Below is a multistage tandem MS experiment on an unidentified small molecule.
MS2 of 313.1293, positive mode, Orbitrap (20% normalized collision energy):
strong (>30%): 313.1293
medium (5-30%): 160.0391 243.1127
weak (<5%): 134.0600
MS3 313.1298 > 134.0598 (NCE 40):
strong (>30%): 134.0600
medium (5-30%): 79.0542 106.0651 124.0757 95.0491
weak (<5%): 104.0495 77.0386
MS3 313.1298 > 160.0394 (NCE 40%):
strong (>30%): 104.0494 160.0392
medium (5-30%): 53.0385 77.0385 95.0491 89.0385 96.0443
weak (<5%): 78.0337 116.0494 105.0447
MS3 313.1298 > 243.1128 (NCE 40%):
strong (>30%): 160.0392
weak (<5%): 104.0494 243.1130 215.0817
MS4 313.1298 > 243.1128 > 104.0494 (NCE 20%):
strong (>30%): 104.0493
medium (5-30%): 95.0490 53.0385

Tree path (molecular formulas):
C16H17N4O3+ -(C8H9N3O2)-> C8H8NO+
C16H17N4O3+ -(C7H11N3O)-> C9H6NO2+
C16H17N4O3+ -(C2H2N2O)-> C14H15N2O2+ -(C7H9NO2)-> C7H6N+
The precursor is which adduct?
[M+H]+
Provide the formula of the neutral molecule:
C16H16N4O3
What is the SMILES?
Cc1ccc2oc(C(=O)N3CCCCC3c3ncon3)cc2n1
